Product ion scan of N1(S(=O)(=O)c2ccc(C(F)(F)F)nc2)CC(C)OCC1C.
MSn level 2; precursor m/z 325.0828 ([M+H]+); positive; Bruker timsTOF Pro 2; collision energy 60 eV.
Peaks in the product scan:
MZ,RA,label
75.004,0.59,
78.034,0.21,C5H4N+
84.079,0.07,C5H10N+
94.066,0.05,
96.081,0.11,C6H10N+
100.012,0.07,
101.020,0.92,
114.093,0.10,C6H12NO+
116.031,0.53,
127.024,0.46,
128.031,1.00,C6H4F2N+
135.030,0.24,
136.038,0.30,
144.026,0.29,
147.030,0.46,
164.033,0.08,
Collision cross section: 166.3
